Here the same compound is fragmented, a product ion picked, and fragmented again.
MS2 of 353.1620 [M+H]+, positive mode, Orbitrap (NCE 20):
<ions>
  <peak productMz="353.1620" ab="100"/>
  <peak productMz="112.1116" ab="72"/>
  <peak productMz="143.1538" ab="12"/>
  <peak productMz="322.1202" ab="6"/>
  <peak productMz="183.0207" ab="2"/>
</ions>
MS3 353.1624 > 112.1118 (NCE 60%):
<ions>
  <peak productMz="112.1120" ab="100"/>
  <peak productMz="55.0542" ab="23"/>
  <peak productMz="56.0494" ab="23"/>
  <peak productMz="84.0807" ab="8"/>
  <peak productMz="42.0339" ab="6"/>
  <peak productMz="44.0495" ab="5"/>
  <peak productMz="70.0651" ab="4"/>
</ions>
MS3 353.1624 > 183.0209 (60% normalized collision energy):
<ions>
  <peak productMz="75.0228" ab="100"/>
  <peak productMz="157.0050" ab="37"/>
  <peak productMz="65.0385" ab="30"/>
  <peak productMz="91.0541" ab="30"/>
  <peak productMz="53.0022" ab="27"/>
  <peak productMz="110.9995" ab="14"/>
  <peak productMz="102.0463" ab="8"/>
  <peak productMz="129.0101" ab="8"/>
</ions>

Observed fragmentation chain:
C18H26ClN2O3+ -(C11H12ClNO3)-> C7H14N+
C18H26ClN2O3+ -(C9H18N2O)-> C9H8ClO2+
Predicted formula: C18H25ClN2O3
Structure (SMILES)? CNCCC1CCN(C(=O)Cc2cc(Cl)c3c(c2)OCCO3)CC1
